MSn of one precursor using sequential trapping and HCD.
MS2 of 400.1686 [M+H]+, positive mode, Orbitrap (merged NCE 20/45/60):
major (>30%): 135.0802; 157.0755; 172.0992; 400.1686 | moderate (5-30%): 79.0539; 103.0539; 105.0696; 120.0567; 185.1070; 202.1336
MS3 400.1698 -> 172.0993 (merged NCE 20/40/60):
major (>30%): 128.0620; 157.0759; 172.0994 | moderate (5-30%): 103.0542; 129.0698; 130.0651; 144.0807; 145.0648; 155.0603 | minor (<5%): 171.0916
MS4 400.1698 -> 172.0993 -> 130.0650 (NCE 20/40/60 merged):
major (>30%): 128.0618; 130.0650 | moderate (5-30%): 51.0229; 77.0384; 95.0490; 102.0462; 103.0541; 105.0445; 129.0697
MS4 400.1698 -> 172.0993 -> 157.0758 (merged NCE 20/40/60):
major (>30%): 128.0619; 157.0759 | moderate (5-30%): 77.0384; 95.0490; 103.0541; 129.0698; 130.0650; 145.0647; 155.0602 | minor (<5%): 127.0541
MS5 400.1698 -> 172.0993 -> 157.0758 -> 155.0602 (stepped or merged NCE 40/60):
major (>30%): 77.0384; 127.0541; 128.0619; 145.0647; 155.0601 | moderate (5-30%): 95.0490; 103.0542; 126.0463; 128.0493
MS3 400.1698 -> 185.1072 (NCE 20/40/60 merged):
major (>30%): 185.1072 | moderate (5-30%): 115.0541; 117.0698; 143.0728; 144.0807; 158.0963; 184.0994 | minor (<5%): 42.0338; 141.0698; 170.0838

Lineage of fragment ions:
C21H26N3O3S+ -(C10H14NO3S)-> C11H12N2+ -(C2H4N)-> C9H8N+
C21H26N3O3S+ -(C10H14NO3S)-> C11H12N2+ -(CH3)-> C10H9N2+ -(H2)-> C10H7N2+
C21H26N3O3S+ -(C9H13NO3S)-> C12H13N2+
Determine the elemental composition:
C21H25N3O3S
What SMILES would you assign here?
C(CNS(=O)(=O)CCc1ccc(OC)cc1)c1ccc(-c2ccnn2C)cc1
